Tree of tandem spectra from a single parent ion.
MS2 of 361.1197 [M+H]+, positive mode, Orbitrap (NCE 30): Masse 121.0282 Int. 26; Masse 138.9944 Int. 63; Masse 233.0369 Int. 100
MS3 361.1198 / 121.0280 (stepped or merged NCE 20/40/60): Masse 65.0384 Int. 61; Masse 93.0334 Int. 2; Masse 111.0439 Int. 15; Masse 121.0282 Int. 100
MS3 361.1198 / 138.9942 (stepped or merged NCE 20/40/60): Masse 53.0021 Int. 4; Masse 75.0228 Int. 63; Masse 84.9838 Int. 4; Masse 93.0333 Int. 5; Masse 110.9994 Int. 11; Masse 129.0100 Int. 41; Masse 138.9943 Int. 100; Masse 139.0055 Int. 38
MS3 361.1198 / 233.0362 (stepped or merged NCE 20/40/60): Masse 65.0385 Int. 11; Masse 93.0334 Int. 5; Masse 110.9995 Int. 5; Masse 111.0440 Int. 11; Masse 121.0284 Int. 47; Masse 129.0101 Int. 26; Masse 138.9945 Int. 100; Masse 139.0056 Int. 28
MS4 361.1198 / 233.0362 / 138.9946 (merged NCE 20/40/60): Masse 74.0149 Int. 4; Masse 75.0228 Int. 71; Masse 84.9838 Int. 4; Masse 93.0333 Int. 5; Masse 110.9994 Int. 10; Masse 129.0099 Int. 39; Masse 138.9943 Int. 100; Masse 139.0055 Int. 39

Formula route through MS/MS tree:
C20H22ClO4+, minus C13H17ClO2 gives C7H5O2+
C20H22ClO4+, minus C13H18O3 gives C7H4ClO+
C20H22ClO4+, minus C7H12O2 gives C13H10ClO2+, minus C6H6O gives C7H4ClO+
Anyone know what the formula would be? C20H21ClO4. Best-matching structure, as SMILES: CC(C)OC(=O)C(C)(C)Oc1ccc(C(=O)c2ccc(Cl)cc2)cc1. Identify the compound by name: fenofibrate.
